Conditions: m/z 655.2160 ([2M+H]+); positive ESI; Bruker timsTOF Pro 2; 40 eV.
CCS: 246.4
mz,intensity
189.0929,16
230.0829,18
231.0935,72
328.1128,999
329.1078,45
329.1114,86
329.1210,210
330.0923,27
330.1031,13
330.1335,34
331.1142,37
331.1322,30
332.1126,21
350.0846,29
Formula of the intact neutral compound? C17H17N3O2S
